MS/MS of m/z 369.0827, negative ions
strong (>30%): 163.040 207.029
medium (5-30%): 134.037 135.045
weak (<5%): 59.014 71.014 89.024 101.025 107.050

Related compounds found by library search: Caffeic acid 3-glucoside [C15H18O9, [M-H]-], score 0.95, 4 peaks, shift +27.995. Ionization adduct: [M-H]-. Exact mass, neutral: 370.0900. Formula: C16H18O10. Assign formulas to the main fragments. 207.029 C10H7O5-; 163.040 C9H7O3-; 135.045 C8H7O2-. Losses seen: C6H10O5 (an anhydrohexose) to 207.029. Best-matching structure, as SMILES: c1(OC2OC(CO)C(O)C(O)C2O)cc2c(cc1C=CC(=O)O)OCO2. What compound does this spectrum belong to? Thyrsifloside. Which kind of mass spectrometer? Orbitrap ID-X. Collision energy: 30% (normalized).
